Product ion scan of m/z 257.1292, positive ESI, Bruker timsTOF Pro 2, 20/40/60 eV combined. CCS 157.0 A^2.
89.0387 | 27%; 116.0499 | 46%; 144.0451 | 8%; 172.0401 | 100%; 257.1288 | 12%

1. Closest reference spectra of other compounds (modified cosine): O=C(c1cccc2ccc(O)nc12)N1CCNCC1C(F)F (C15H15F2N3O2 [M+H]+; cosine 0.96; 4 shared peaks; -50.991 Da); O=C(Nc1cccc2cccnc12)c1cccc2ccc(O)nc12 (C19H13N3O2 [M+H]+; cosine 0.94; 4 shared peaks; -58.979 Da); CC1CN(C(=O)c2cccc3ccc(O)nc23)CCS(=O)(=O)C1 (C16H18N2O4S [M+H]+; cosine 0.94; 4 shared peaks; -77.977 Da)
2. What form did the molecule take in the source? [M+H]+
3. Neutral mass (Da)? 256.1212
4. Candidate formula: C15H16N2O2
5. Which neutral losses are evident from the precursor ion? C5H11N (piperidine) to 172.0401
6. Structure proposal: c12nc(O)ccc1cccc2C(=O)N1CCCCC1
